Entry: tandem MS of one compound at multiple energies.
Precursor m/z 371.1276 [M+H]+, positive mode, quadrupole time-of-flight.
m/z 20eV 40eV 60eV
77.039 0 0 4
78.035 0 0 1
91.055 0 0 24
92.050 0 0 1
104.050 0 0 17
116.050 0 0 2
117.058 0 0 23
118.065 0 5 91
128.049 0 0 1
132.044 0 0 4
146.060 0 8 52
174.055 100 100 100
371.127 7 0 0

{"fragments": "174.055 C10H8NO2+; 146.060 C9H8NO+; 118.065 C8H8N+; 117.058 C8H7N+; 104.050 C7H6N+; 91.055 C7H7+", "formula": "C19H19ClN4O2", "name": "6-[4-(5-chloropyridin-2-yl)piperazine-1-carbonyl]-1,2,3,4-tetrahydroquinolin-2-one", "smiles": "N1C(=O)CCc2cc(C(=O)N3CCN(c4ccc(Cl)cn4)CC3)ccc21"}
